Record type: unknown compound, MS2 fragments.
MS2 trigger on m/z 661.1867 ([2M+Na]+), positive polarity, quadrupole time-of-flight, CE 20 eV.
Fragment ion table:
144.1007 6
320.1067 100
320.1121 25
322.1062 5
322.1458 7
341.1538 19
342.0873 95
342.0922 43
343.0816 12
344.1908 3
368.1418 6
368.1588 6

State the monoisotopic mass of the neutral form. 319.0991. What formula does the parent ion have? C30H34N6NaO6S2+. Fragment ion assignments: 144.1007 C7H14NO2+. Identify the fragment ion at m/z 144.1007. C7H14NO2+. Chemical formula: C15H17N3O3S. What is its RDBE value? 9. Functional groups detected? ester; amide; methoxy; pyridine; pyrrolidine; thiophene. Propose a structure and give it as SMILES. COC(=O)CC1CCCN1C(=O)c1sc2ncccc2c1N.
